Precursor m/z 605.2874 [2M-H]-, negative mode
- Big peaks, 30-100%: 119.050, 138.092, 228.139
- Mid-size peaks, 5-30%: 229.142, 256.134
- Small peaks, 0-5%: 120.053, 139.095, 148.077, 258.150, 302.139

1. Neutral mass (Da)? 303.1471
2. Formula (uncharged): C17H21NO4
3. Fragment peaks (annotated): 228.139 C15H18NO-, 138.092 C8H12NO-, 119.050 C8H7O-
4. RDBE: 8
5. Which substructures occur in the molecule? carboxylic acid; amide; methoxy; benzene ring
6. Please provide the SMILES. COc1ccc(CNC(=O)C2C3CCCCC32)cc1C(=O)O
7. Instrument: Bruker timsTOF Pro 2
8. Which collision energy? 60 eV
9. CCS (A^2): 240.8
